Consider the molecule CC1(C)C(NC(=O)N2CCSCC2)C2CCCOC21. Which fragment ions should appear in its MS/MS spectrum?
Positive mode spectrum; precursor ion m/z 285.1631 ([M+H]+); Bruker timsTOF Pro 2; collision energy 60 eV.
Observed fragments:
strong (>30%): 76.0223 [C2H6NS+] 104.0536 [C4H10NS+]
medium (5-30%): 70.0294 [C3H4NO+] 77.0389 [C6H5+] 79.0545 [C6H7+] 87.0267 [C4H7S+] 91.0551 [C7H7+] 93.0714 [C7H9+] 97.0658 [C6H9O+] 130.0333 [C5H8NOS+]
weak (<5%): 93.0569 [C6H7N+] 94.0652 [C6H8N+] 95.0861 [C7H11+] 102.0017 [C3H4NOS+] 103.0543 [C8H7+] 105.0707 [C8H9+] 108.0808 [C7H10N+] 117.0724
Collision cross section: 165.8
